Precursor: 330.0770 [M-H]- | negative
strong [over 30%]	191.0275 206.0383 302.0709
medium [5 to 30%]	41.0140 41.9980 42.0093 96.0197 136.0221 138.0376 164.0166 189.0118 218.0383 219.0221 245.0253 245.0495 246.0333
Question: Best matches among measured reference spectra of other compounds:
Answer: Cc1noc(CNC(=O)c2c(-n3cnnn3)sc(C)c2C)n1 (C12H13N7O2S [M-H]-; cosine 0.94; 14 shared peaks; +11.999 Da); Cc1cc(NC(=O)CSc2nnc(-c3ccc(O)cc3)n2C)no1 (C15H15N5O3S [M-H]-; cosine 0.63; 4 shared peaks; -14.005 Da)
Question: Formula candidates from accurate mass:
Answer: C11H23FNO3PS2 (+0.5 ppm), C13H13N7O2S (-2.6 ppm), C11H19ClFNO7 (+2.6 ppm), C15H13F4NO3 (+3.4 ppm), C21H14FNS (+3.6 ppm); 40 CHNOPSFCl formulas within 5 ppm
Question: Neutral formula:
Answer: C13H13N7O2S
Question: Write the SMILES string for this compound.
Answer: Cc1noc(CNC(=O)c2c(-n3cnnn3)sc3c2CCC3)n1
Question: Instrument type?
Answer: Orbitrap ID-X
Question: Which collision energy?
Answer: NCE 20/30/60 merged
